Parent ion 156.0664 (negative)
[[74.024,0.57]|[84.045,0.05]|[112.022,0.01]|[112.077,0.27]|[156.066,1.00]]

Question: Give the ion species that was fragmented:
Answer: [M-H]-
Question: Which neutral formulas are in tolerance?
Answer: C7H11NO3 (-1.4 ppm)
Question: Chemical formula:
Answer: C7H11NO3
Question: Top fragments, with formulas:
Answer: 112.077 C6H10NO-; 84.045 C4H6NO-; 74.024 C2H4NO2-
Question: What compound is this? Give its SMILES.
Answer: O=C(O)CNC(=O)C1CCC1
Question: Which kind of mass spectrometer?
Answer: Orbitrap ID-X
Question: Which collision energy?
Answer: 20% (normalized)
